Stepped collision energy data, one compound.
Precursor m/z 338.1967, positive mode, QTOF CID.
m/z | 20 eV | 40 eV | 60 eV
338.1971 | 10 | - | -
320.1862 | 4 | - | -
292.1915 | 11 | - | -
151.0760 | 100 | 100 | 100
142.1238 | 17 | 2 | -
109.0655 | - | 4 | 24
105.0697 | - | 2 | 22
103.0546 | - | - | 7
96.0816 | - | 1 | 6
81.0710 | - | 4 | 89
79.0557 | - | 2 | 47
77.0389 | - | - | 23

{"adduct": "[M+H]+", "fragments": "292.1915 C17H26NO3+; 151.0760 C9H11O2+; 142.1238 C8H16NO+; 109.0655 C7H9O+; 105.0697 C8H9+; 81.0710 C6H9+; 79.0557 C6H7+; 77.0389 C6H5+", "formula": "C18H27NO5", "smiles": "CCOC1CC(NC(=O)c2cc(C(C)C)oc2C)(C(=O)O)C1(C)C"}
